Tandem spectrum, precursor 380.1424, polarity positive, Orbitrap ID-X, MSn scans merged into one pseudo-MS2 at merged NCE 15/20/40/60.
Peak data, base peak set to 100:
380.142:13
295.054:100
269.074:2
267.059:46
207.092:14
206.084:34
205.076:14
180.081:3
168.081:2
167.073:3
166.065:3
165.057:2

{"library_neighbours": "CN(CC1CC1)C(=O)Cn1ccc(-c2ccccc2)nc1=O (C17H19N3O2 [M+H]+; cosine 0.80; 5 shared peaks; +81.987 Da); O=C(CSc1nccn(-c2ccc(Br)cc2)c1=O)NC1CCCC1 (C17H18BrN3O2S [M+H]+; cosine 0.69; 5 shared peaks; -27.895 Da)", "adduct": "[M+H]+", "neutral_mass": "379.1354", "formula": "C21H21N3O2S", "fragments": "295.054 C16H11N2O2S+; 267.059 C15H11N2OS+; 205.076 C14H9N2+", "smiles": "O=C(CSc1nccn(-c2cccc3ccccc23)c1=O)NC1CCCC1"}
